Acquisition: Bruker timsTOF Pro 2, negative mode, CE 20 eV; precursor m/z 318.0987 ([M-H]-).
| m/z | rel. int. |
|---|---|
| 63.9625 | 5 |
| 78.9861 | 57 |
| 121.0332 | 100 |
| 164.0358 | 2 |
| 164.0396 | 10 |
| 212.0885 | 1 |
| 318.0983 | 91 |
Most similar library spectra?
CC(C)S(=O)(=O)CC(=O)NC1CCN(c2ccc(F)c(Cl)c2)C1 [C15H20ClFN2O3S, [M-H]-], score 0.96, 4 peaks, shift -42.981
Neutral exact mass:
319.1054
Formulas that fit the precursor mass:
C9H23ClN3O5P (-1.3 ppm), C14H19F2NO3S (+1.9 ppm), C11H24Cl2FN3S (+2.4 ppm), C11H19Cl2N7 (-6.0 ppm); 55 CHNOPSFCl formulas within 10 ppm
Q: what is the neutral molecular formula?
C14H19F2NO3S
Formula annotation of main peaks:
164.0396 C5H10NO3S-, 121.0332 C4H9O2S-, 78.9861 CH3O2S-, 63.9625 O2S-
Top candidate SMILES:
CCCS(=O)(=O)CC(=O)NCC(C)c1ccc(F)c(F)c1
